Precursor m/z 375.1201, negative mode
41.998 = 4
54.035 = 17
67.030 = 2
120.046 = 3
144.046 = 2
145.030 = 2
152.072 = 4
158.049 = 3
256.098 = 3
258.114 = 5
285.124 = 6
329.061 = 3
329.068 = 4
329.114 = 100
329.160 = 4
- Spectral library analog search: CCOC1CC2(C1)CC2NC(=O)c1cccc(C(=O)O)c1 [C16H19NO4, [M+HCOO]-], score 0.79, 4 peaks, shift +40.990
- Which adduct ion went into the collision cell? [M+HCOO]-
- Suggest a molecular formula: C17H18N2O5
- Key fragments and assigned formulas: 329.114 C17H17N2O5-; 285.124 C16H17N2O3-; 54.035 C3H4N-
- Characteristic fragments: 41.998 = cyanate
- Structural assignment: Cc1cc(C2(NC(=O)c3cccc(C(=O)O)c3)CCOCC2)on1
- Which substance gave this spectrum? 3-{[4-(3-methyl-1,2-oxazol-5-yl)oxan-4-yl]carbamoyl}benzoic acid
- Instrument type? Orbitrap ID-X, MSn scans merged into one pseudo-MS2
- Which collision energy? stepped or merged NCE 15/20/40/60
